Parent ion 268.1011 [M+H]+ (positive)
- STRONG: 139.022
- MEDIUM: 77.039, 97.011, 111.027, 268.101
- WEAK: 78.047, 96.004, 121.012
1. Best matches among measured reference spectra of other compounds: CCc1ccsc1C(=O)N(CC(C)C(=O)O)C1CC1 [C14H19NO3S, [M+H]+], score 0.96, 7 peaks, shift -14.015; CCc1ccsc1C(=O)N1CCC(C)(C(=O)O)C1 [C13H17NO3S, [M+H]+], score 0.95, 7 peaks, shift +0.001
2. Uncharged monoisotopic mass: 267.0929
3. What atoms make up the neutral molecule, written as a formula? C13H17NO3S
4. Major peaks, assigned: 139.022 C7H7OS+, 121.012 C7H5S+, 111.027 C6H7S+, 97.011 C5H5S+, 77.039 C6H5+
5. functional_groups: carboxylic acid, amide, piperidine, thiophene
6. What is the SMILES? CCc1ccsc1C(=O)N1CCC(C(=O)O)CC1
7. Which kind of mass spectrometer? Bruker timsTOF Pro 2
8. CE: stepped 20/40/60 eV
